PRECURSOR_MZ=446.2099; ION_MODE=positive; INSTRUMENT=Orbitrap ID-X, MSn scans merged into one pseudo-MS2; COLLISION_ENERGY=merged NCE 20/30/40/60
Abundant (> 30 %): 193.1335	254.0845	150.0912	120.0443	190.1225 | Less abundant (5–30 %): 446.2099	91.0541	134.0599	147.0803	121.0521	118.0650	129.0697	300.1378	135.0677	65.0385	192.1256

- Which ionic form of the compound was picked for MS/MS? [M+H]+
- Monoisotopic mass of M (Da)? 445.2035
- Which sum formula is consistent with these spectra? C23H31N3O4S
- Give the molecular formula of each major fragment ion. 254.0845 C12H16NO3S+, 193.1335 C11H17N2O+, 190.1225 C12H16NO+, 150.0912 C9H12NO+, 147.0803 C10H11O+, 134.0599 C8H8NO+, 120.0443 C7H6NO+, 91.0541 C7H7+
- Substructures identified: amide, methoxy, aniline nitrogen, sulfonamide, benzene ring, piperazine
- Output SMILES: COc1ccccc1N1CCN(S(=O)(=O)CCNC(=O)CCCc2ccccc2)CC1
